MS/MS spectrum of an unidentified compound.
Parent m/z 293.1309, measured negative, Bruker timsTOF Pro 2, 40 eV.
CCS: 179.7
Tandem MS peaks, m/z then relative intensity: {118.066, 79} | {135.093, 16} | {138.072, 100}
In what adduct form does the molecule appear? [M-H]-
Neutral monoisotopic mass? 294.1380
What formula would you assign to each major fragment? 138.072 C8H9FN-, 135.093 C8H11N2-, 118.066 C8H8N-
Which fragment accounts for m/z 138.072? C8H9FN-
What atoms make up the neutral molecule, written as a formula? C15H19FN2O3
Substructures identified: carboxylic acid; amide; aniline nitrogen; benzene ring; pyrrolidine; aryl fluoride
Top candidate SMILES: CC1CN(C(=O)c2ccc(N(C)C)cc2F)CC1C(=O)O
